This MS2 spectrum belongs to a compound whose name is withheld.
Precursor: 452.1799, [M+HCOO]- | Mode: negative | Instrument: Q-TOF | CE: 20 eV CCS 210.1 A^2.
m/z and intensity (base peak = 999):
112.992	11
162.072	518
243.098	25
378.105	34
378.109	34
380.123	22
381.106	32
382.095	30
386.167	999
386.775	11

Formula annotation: C24H23F2N3O
Write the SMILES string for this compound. O=C(NCC1(c2c(F)cccc2F)CC1)C1CCn2c(cnc2-c2ccccc2)C1
